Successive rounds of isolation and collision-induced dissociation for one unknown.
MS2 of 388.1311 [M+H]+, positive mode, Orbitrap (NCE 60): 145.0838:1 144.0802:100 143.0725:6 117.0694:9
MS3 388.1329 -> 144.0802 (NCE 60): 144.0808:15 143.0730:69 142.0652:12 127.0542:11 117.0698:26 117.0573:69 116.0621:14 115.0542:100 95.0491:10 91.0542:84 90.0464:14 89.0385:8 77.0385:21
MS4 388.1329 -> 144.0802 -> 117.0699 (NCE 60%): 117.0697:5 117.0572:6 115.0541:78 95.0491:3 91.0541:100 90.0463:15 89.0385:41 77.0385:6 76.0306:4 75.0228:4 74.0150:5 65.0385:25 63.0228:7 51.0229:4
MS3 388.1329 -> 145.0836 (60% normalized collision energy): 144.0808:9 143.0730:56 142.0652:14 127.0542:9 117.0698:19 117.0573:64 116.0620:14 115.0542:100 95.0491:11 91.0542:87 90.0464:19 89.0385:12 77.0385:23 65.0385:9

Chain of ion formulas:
C19H22N3O4S+ -(C9H12N2O4S)-> C10H10N+ -(CHN)-> C9H9+
FORMULA	C19H21N3O4S
SMILES	COc1ccc(S(=O)(=O)NCCc2c[nH]c3ccccc23)cc1NC(C)=O
